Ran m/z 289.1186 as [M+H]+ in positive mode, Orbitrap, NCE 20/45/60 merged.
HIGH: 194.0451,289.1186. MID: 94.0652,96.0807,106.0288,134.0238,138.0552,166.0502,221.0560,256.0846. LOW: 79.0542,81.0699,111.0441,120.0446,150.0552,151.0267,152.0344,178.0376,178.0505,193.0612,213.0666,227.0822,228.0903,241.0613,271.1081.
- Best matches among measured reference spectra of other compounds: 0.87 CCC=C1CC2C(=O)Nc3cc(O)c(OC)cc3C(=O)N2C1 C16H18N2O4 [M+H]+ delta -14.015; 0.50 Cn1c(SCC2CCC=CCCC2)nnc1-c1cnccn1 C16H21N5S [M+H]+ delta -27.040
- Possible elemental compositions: C15H16N2O4 (+1.1 ppm), C10H19F3N2O2S (-2.1 ppm), C8H13F5N6 (-3.0 ppm), C10H17ClN6O2 (+4.1 ppm), C18H15F3 (-4.4 ppm); 19 CHNOPSFCl formulas within 5 ppm
- Top-ranked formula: C15H16N2O4
- Precursor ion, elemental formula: C15H17N2O4+
- Class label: Benzodiazepines / 1,4-benzodiazepines
- Record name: Oxotomaymycin
- Connectivity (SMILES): CC=C1CC2C(=O)Nc3cc(O)c(OC)cc3C(=O)N2C1
- What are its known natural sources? Streptomyces achromogenes
